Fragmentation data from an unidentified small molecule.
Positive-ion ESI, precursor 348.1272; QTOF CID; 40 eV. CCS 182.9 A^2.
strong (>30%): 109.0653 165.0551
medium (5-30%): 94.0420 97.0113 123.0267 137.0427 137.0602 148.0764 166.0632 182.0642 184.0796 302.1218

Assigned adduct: [M+H]+. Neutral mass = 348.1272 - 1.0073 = 347.1199 Da.
Only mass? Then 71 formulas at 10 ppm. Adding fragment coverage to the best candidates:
C15H22FNO5S -1.0 ppm, 94%
C18H21NO4S +2.3 ppm, 100%
C10H17N7O7 +2.8 ppm, 96%
C13H22ClN5O2S +4.8 ppm, 100%
C12H22N5O3PS +5.3 ppm, 100%
Equal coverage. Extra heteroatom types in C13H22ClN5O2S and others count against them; C18H21NO4S stands (+2.3 ppm, RDBE 9).
Explained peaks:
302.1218 C17H20NO2S+, loss of formic acid (or H2O + CO) (CH2O2)
184.0796 C9H14NOS+, loss of C9H8O3
165.0551 C9H9O3+, loss of C9H13NOS
137.0602 C8H9O2+, loss of C10H13NO2S
109.0653 C7H9O+, loss of C11H13NO3S
Observed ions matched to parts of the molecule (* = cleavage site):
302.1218 *C(c1cccc(OC)c1)N1CC(CO)C(c2ccsc2)C1
184.0796 *N1CC(CO)C(c2ccsc2)C1
165.0551 *C(C(=O)O)c1cccc(OC)c1
137.0602 *c1cccc(C(*)C(=O)O)c1
Everything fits COc1cccc(C(C(=O)O)N2CC(CO)C(c3ccsc3)C2)c1, a C18H21NO4S molecule.
